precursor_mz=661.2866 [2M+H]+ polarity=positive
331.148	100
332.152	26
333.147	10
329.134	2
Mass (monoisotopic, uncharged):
330.1402
Empirical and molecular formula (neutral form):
C18H22N2O2S
MS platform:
Bruker timsTOF Pro 2
Collision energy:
20 eV
CCS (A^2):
249.2
